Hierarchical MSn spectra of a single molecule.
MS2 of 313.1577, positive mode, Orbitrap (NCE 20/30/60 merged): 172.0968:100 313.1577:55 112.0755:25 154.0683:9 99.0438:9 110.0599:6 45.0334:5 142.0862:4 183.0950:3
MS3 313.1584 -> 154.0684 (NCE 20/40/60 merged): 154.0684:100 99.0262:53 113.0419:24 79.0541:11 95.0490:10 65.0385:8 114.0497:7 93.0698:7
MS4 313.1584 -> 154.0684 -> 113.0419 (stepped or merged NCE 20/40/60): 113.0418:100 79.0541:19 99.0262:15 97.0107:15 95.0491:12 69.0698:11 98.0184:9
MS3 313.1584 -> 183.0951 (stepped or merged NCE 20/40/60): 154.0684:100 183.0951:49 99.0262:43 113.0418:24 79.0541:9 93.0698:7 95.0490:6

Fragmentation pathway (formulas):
C15H25N2O3S+ -(C7H13NO3)-> C8H12NS+ -(C2H3N)-> C6H9S+
C15H25N2O3S+ -(C6H10O3)-> C9H15N2S+
adduct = [M+H]+
formula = C15H24N2O3S
smiles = C1CN(Cc2nc(C(C)(C)C)cs2)CCC1(OC)C(=O)O
